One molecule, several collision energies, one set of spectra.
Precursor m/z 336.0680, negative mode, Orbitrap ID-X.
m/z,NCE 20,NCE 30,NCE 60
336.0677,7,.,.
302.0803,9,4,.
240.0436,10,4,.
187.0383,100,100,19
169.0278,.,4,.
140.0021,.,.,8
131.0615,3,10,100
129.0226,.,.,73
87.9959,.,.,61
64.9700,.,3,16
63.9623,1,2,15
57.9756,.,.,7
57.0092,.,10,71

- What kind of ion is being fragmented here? [M-H]-
- Product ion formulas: 187.0383 C6H8ClN4O-; 129.0226 C5H6ClN2-; 57.0092 CHN2O-
- Suggest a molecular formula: C14H16ClN5OS
- Output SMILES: Cc1ccc(NC(=S)NNC(=O)c2c(Cl)c(C)nn2C)cc1
